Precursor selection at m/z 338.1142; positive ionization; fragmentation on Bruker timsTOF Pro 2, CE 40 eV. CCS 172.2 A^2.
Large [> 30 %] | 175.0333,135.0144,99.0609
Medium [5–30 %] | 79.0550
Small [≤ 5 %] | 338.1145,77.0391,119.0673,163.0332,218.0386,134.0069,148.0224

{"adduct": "[M+H]+", "formula": "C16H17F2N3OS", "smiles": "O=C(NCc1nc(-c2ccccn2)cs1)C1(C(F)F)CCCC1"}
